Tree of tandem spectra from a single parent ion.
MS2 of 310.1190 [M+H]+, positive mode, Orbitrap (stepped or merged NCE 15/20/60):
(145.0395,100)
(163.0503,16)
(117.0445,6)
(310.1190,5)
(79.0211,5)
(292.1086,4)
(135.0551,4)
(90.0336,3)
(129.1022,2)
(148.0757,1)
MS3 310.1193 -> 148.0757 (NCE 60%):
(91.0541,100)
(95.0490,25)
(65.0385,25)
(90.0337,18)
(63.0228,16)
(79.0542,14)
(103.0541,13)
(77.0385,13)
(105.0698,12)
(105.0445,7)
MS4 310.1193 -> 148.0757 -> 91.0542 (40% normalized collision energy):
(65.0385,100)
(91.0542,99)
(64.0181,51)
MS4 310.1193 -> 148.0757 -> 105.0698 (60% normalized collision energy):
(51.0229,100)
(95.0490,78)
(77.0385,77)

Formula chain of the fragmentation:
C17H16N3O3+ -(C8H6N2O2)-> C9H10NO+ -(C2H3NO)-> C7H7+
C17H16N3O3+ -(C8H6N2O2)-> C9H10NO+ -(CHNO)-> C8H9+
- Deduce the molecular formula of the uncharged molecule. C17H15N3O3
- Output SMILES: O=C(NCC(C(=O)O)c1ccccc1)c1cnn2ccccc12
- Name: 2-phenyl-3-({pyrazolo[1,5-a]pyridin-3-yl}formamido)propanoic acid
